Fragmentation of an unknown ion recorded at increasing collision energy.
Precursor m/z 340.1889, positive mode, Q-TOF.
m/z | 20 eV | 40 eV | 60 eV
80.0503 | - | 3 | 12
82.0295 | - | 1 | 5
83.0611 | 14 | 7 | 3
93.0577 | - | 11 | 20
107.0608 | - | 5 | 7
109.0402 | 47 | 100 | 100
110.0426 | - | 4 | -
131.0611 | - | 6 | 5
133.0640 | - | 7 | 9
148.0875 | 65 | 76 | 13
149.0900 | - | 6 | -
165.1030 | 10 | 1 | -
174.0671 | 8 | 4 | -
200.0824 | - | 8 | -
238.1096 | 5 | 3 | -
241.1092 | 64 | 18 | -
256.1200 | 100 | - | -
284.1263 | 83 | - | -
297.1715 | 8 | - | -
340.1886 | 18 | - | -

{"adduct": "[M+H]+", "fragments": "284.1263 C13H14N7O+; 165.1030 C9H13N2O+; 148.0875 C8H10N3+; 109.0402 C5H5N2O+; 93.0577 C6H7N+; 83.0611 C4H7N2+", "formula": "C17H21N7O", "smiles": "n1nnc(C)n1-c1cccc(NC(=O)c2cn(C(C)(C)C)nc2C)c1", "name": "1-tert-butyl-3-methyl-N-[3-(5-methyl-1H-1,2,3,4-tetrazol-1-yl)phenyl]-1H-pyrazole-4-carboxamide"}
